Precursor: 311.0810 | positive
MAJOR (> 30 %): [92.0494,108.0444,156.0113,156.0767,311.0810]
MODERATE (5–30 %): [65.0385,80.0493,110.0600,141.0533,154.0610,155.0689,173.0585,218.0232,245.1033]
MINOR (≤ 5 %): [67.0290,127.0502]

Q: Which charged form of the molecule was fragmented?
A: [M+H]+
Q: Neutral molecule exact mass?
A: 310.0736
Q: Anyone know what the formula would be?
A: C12H14N4O4S
Q: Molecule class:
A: Benzene and substituted derivatives / Benzenesulfonamides
Q: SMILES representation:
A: COc1cc(NS(=O)(=O)c2ccc(N)cc2)nc(OC)n1
Q: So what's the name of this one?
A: sulfadimethoxine
Q: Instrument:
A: Orbitrap ID-X
Q: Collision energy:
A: stepped or merged NCE 20/30/60
